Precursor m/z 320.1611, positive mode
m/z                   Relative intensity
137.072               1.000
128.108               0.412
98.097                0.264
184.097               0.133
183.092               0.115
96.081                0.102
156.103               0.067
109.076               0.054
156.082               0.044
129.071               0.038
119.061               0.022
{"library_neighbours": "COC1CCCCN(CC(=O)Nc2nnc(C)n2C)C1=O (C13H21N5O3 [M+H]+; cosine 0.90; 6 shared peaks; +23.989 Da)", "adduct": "[M+H]+", "formula": "C16H21N3O4", "rdbe": "8", "smiles": "COC1CCCCN(CC(=O)N2CCOc3ncccc32)C1=O", "instrument": "Bruker timsTOF Pro 2", "collision_energy": "40 eV", "ccs": "173.8"}
